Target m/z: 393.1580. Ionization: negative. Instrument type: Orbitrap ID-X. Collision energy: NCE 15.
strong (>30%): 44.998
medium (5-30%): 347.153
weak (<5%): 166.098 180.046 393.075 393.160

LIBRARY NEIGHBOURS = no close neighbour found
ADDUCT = [M+HCOO]-
NEUTRAL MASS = 348.1598
FORMULA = C17H21FN4O3
PRECURSOR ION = C18H22FN4O5-
FRAGMENTS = 347.153 C17H20FN4O3-
NEUTRAL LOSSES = CH2O2 (formic acid from the adduct) to 347.153
SMILES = Cn1cc(C2CN(C(=O)NCc3ccc(CO)c(F)c3)CCO2)cn1
